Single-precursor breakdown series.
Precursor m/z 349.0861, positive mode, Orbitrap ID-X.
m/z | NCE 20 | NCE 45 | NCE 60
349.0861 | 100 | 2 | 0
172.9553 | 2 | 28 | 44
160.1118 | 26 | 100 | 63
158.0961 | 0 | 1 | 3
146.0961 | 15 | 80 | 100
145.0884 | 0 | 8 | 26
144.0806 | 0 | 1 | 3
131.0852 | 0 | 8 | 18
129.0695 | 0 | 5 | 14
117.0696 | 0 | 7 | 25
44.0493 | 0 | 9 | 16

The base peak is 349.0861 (C18H19Cl2N2O+) when the collision energy is low and 146.0961 (C10H12N+) when it is high.
1. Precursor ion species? [M+H]+
2. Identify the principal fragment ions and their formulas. 172.9553 C7H3Cl2O+; 160.1118 C11H14N+; 146.0961 C10H12N+; 145.0884 C10H11N+; 131.0852 C10H11+; 129.0695 C10H9+; 117.0696 C9H9+; 44.0493 C2H6N+
3. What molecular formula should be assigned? C18H18Cl2N2O
4. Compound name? BPR1M97
5. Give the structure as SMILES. CN1CCc2ccccc2C1CNC(=O)c1ccc(Cl)c(Cl)c1
